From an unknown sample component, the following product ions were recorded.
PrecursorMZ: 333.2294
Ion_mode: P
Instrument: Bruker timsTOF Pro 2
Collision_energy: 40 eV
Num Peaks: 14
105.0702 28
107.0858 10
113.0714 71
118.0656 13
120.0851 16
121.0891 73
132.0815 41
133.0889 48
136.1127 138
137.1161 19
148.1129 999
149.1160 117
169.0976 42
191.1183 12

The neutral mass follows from [M+H]+ as 333.2294 - 1.0073 = 332.2221 Da.
Candidate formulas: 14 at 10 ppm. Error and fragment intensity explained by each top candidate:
C11H28N10S +0.6 ppm, 81%
C18H28N4O2 +2.7 ppm, 98%
C11H25FN10O +7.3 ppm, 84%
C13H26F2N8 -8.2 ppm, 80%
C23H28N2 -9.4 ppm, 83%
C18H28N4O2 is favoured by the fragmentation data (+2.7 ppm; RDBE 7).
So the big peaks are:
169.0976 C8H13N2O2+, loss of C10H16N2
148.1129 C10H14N+, loss of C8H15N3O2
136.1127 C9H14N+, loss of C9H15N3O2
133.0889 C9H11N+, loss of C9H18N3O2
132.0815 C9H10N+, loss of C9H19N3O2
121.0891 C8H11N+, loss of C10H18N3O2
113.0714 C5H9N2O+, loss of C13H20N2O
Taken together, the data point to 1-{[2-(dimethylamino)-4-methylphenyl]methyl}-3-(1-propanoylpyrrolidin-3-yl)urea (C18H28N4O2; c1cc(C)cc(N(C)C)c1CNC(=O)NC1CCN(C(=O)CC)C1).
